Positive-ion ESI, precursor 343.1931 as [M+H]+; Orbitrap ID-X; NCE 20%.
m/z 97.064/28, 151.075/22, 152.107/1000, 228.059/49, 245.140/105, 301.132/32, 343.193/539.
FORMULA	C19H23FN4O
GROUPS	amide, tertiary amine, benzene ring, piperidine, pyrazole, aryl fluoride
SMILES	Cc1cc(NC(=O)C2CCN(C3CC3)CC2)n(-c2ccccc2F)n1
